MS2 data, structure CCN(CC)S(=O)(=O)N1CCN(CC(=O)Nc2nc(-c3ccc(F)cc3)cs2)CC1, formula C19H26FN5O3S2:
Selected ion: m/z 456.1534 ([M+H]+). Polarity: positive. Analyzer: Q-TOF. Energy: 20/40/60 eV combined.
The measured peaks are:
70.065 / 0.049
86.096 / 0.176
97.076 / 0.202
99.092 / 0.795
125.071 / 0.029
163.054 / 0.616
165.051 / 0.036
195.039 / 0.054
207.039 / 0.073
234.128 / 0.379
235.034 / 0.033
236.125 / 0.027
319.102 / 0.063
355.070 / 0.229
357.068 / 0.032
383.063 / 0.037
456.155 / 1.000
Ion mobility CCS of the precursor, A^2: 199.4
